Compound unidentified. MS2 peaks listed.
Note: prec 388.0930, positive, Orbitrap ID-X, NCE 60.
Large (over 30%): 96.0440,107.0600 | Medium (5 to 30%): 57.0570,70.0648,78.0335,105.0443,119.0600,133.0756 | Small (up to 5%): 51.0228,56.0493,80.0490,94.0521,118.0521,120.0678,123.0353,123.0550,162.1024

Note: [M+H]+ assumed; M = 388.0930 - 1.0073 = 387.0857 Da.
formula_candidates=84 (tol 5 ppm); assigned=C16H16F3N3O3S; error=-1.9 ppm; rdbe=9
Taking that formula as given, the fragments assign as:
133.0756 C8H9N2+, loss of C8H8F3NO3S
120.0678 C7H8N2+, loss of C9H9F3NO3S
119.0600 C7H7N2+, loss of C9H10F3NO3S
107.0600 C6H7N2+, loss of C10H10F3NO3S
105.0443 C6H5N2+, loss of C10H12F3NO3S
78.0335 C5H4N+, loss of C11H13F3N2O3S
70.0648 C4H8N+, loss of C12H9F3N2O3S
57.0570 C3H7N+, loss of C13H10F3N2O3S
56.0493 C3H6N+, loss of C13H11F3N2O3S
Fragmentation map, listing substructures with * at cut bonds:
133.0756 *C1CN(c2ccccn2)C1
120.0678 *CN(C*)c1ccccn1
119.0600 *CN(C*)c1ccccn1
78.0335 *c1ccccn1
Spectrum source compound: CN(C1CN(c2ccccn2)C1)S(=O)(=O)c1ccccc1OC(F)(F)F, C16H16F3N3O3S.
